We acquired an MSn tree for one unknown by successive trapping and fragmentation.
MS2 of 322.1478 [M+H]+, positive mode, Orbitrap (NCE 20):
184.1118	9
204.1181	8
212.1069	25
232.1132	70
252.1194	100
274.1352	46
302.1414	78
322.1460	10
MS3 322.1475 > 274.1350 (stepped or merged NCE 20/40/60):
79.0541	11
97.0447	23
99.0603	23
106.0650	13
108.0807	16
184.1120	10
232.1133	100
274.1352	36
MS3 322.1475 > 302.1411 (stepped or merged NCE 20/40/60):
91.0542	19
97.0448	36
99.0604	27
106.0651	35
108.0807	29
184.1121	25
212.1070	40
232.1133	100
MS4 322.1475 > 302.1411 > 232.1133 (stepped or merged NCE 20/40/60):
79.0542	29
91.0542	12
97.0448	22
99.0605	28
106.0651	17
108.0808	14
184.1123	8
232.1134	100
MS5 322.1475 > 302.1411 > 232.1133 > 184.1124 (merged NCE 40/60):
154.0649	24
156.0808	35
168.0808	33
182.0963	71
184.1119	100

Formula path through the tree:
C15H18F2N5O+ -(FHN2)-> C15H17FN3O+
C15H18F2N5O+ -(FH)-> C15H17FN5O+ -(CH2N4)-> C14H15FNO+ -(CHFO)-> C13H14N+
Question: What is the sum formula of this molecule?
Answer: C15H17F2N5O
Question: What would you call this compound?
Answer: 3,3-difluoro-N-{3-[(2H-1,2,3,4-tetrazol-5-yl)methyl]phenyl}cyclohexane-1-carboxamide
Question: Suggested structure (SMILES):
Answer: O=C(Nc1cccc(Cc2nn[nH]n2)c1)C1CCCC(F)(F)C1
